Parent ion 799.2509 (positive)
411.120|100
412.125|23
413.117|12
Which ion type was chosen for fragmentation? [2M+Na]+. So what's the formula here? C19H21ClN4O3. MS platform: Bruker timsTOF Pro 2. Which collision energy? 60 eV. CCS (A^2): 280.1.
